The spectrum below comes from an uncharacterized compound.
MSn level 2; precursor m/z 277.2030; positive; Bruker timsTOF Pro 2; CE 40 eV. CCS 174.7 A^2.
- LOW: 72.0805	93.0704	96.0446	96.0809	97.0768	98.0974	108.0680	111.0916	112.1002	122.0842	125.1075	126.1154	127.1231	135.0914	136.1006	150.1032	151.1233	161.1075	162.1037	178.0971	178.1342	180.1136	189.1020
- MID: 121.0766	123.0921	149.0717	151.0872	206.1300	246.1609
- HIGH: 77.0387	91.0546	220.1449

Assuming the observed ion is [M+H]+, M is 277.2030 - 1.0073 = 276.1957 Da.
The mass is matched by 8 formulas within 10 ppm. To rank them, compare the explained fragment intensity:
C15H24N4O +2.6 ppm, 100%
C8H21FN10 +8.2 ppm, 31%
C12H25FN4O2 -1.6 ppm, 12%
C13H29N2O2P -3.4 ppm, 11%
C14H29ClN2O -4.0 ppm, 5%
With C15H24N4O, the peak at m/z 149.0717 becomes C8H9N2O+; with C8H21FN10 it stays unassigned.
Record: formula C15H24N4O; mass accuracy +2.6 ppm; RDBE 6; chosen by fragment support.
Interpretation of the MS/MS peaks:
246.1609 C14H20N3O+, loss of methylamine (CH5N)
220.1449 C12H18N3O+, loss of C3H7N
206.1300 C11H16N3O+, loss of C4H9N
151.0872 C8H11N2O+, loss of C7H14N2
149.0717 C8H9N2O+, loss of C7H16N2
123.0921 C7H11N2+, loss of C8H14N2O
121.0766 C7H9N2+, loss of C8H16N2O
Conclusion: 6-ethyl-3-methyl-4-[(3R,5S)-3,4,5-trimethylpiperazine-1-carbonyl]pyridazine, C15H24N4O, CCc1cc(C(=O)N2CC(C)N(C)C(C)C2)c(C)nn1.
